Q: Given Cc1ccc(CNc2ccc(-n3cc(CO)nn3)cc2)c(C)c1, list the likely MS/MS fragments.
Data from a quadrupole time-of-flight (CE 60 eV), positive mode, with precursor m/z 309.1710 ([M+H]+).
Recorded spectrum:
intense: 91.0550 [C7H7+] / 119.0864 [C9H11+] | moderate: 77.0390 [C6H5+] / 79.0543 [C6H7+] / 93.0708 [C7H9+] / 103.0552 [C8H7+] / 104.0628 [C8H8+] / 115.0553 [C9H7+] / 117.0706 [C9H9+] | faint: 65.0390
